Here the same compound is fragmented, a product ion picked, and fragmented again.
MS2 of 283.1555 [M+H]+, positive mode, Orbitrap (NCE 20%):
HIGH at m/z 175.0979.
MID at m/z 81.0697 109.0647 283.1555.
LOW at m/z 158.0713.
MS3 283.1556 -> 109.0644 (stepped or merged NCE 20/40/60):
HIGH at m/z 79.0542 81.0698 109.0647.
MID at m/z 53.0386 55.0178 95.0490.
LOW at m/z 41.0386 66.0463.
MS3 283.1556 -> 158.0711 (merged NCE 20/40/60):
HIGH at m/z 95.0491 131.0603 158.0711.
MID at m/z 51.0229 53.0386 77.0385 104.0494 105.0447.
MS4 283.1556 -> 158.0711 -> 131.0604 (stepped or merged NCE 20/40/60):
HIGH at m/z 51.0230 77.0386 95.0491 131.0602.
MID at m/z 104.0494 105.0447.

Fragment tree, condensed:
C16H19N4O+ -(C9H10N4)-> C7H9O+
C16H19N4O+ -(C7H11NO)-> C9H8N3+ -(CHN)-> C8H7N2+
{"formula": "C16H18N4O", "smiles": "O=C(NCc1nncn1-c1ccccc1)C1CC12CCC2"}
